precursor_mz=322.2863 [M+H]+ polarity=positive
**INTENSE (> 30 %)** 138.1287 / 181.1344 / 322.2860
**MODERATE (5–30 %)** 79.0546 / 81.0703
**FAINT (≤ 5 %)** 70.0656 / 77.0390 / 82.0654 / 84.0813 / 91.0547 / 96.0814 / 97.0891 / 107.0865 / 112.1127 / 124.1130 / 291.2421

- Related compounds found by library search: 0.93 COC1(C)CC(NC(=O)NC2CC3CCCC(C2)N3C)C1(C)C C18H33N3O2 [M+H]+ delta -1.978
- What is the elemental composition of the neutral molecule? C19H35N3O
- SMILES: C1C(NC(=O)NC2CCC(C)(C)CC2C)CC2CCCC1N2C
- Which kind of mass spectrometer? Bruker timsTOF Pro 2
- Collision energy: stepped 20/40/60 eV
- CCS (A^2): 194.3
